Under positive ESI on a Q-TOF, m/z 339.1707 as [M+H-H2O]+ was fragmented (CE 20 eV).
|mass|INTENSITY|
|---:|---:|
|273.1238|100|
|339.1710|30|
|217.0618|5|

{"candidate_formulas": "C20H24N2O4 (+1.1 ppm), C20H27ClF2O (+6.0 ppm), C16H30ClFO5 (-7.3 ppm); 60 CHNOPSFCl formulas within 10 ppm", "formula": "C20H24N2O4", "fragments": "273.1238 C15H17N2O3+; 217.0618 C11H9N2O3+", "groups": "carboxylic acid; amide; benzene ring", "smiles": "CCC(C)NC(=O)c1ccc(NC(=O)C2C3C=CC(C3)C2C(=O)O)cc1"}
